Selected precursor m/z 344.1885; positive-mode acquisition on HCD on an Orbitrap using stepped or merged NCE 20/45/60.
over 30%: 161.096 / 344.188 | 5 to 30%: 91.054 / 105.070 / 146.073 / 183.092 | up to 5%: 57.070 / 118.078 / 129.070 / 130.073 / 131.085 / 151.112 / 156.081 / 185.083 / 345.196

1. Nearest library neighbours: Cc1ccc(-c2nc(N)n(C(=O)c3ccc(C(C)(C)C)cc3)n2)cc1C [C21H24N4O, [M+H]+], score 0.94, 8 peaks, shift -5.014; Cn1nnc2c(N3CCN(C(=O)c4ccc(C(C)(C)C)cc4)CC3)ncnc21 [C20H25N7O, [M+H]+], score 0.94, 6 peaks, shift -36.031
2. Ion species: [M]+
3. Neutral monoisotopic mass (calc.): 344.1889
4. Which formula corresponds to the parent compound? C23H24N2O
5. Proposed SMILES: CC(C)(C)c1ccc(C(=O)Nc2ccc(Nc3ccccc3)cc2)cc1
